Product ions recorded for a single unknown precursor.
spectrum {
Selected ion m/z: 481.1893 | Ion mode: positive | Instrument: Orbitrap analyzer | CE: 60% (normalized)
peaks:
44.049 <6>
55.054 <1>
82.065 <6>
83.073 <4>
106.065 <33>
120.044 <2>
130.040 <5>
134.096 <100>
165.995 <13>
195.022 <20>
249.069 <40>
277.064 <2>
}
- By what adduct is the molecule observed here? [M+H]+
- Which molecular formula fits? C25H28N4O4S
- Which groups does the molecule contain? amide; nitrile; sulfonamide; benzene ring; piperidine
- What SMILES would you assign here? O=S(=O)(c1ccc(C#N)cc1)N1CCC(C(=O)NC(C)C(=O)N2CCCc3ccccc32)CC1
- Which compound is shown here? 1-(4-CYANOBENZENESULFONYL)-N-[1-OXO-1-(1,2,3,4-TETRAHYDROQUINOLIN-1-YL)PROPAN-2-YL]PIPERIDINE-4-CARBOXAMIDE
